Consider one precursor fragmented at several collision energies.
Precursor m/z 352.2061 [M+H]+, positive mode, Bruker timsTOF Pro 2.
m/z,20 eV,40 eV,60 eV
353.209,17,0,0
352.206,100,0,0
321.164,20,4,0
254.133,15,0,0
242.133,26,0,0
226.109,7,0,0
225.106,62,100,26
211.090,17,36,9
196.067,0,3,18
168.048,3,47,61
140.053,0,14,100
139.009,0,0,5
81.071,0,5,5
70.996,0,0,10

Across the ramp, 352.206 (C18H30N3O2S+) is the base peak at the low end and 140.053 (C7H10NS+) at the high end.
- List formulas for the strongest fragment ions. 321.164 C17H25N2O2S+, 254.133 C12H20N3OS+, 242.133 C11H20N3OS+, 225.106 C11H17N2OS+, 211.090 C10H15N2OS+, 196.067 C9H12N2OS+, 168.048 C8H10NOS+, 140.053 C7H10NS+
- What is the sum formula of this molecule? C18H29N3O2S
- Structure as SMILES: CCCc1nc(C)c(C(=O)N2CCN(C)C3(CCOCC3)CC2)s1
